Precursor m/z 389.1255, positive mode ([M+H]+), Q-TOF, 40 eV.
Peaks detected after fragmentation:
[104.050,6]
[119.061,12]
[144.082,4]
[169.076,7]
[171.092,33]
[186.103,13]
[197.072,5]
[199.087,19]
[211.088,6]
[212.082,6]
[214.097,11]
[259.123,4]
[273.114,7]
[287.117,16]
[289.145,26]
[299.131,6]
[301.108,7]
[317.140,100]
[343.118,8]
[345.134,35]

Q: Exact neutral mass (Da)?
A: 388.1172
Q: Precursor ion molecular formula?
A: C21H17N4O4+
Q: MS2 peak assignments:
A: 345.134 C20H17N4O2+; 343.118 C20H15N4O2+; 317.140 C19H17N4O+; 301.108 C18H13N4O+; 289.145 C18H17N4+; 273.114 C17H13N4+; 214.097 C12H12N3O+; 104.050 C7H6N+
Q: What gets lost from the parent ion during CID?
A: CO2 (carbon dioxide) to 345.134; CH2O2 (formic acid (or H2O + CO)) to 343.118
Q: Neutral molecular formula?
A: C21H16N4O4
Q: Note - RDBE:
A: 16
Q: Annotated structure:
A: Cc1cccc2c1N1C(=O)CCC1(C(=O)O)n1nc(-c3ccccc3)c(=O)nc1-2
